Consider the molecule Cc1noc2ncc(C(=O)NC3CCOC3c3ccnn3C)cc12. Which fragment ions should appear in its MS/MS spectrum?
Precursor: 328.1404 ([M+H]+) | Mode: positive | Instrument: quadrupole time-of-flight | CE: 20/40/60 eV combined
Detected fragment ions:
MZ;Abund %;ion
83.0615;5;C4H7N2+
95.0612;3;C5H7N2+
105.0457;4;C6H5N2+
106.0295;4;C6H4NO+
133.0405;19;C7H5N2O+
150.1032;14;C8H12N3+
151.0883;26;C8H11N2O+
161.0355;100;C8H5N2O2+
246.0880;15;C12H12N3O3+
310.1310;16;C16H16N5O2+
328.1414;76;C16H18N5O3+
Ion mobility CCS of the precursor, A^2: 184.1
